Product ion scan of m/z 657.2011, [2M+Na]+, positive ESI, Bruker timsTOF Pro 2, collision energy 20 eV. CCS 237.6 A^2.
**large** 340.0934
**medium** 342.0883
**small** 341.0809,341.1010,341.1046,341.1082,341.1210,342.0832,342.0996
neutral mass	317.1045
formula	C12H19N3O5S
